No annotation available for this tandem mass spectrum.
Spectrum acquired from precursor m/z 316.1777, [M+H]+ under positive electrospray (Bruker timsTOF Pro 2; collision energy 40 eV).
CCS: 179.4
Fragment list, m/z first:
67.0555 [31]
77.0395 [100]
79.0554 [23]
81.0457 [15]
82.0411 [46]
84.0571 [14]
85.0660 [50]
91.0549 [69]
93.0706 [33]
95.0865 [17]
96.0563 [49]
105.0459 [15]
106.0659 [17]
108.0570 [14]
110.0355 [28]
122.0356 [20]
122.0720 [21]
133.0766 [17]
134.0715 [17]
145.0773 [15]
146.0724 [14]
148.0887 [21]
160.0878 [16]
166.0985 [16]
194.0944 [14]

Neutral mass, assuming [M+H]+: 316.1777 - 1.0073 = 315.1704 Da.
Candidate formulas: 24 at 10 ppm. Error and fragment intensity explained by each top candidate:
C13H22FN5O3 -0.8 ppm, 94%
C14H26N3O3P -2.4 ppm, 94%
C16H21N5O2 +2.9 ppm, 100%
C13H25N5O2S -7.8 ppm, 94%
C11H19F2N9 -8.6 ppm, 91%
Highest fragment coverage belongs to C16H21N5O2, which deviates by +2.9 ppm and has RDBE 9.
Which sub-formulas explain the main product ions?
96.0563 C4H6N3+, loss of C12H16N2O2
91.0549 C7H7+, loss of C9H15N5O2
85.0660 C5H9O+, loss of C11H13N5O
82.0411 C3H4N3+, loss of C13H18N2O2
77.0395 C6H5+, loss of C10H17N5O2
Answer: C16H21N5O2, C#CCCC1(CCC(=O)Nc2cnn(CC3CCCO3)c2)N=N1
